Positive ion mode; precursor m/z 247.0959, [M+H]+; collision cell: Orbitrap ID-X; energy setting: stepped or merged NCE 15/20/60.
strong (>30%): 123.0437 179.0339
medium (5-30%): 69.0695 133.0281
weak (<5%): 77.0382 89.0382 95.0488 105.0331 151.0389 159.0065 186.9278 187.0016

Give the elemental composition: C14H14O4. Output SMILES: CC(C)=CCOc1cc2oc(=O)ccc2cc1O. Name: Prenyletin.
